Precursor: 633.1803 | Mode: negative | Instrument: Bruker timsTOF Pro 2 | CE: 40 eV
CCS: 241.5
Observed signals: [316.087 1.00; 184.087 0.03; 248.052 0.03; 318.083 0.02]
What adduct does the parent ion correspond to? [2M-H]-. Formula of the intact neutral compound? C14H15N5O2S. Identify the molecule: N-[2-(3,5-dimethyl-1H-pyrazol-1-yl)phenyl]-1H-pyrazole-4-sulfonamide. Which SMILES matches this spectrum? Cc1cc(C)n(-c2ccccc2NS(=O)(=O)c2cn[nH]c2)n1.
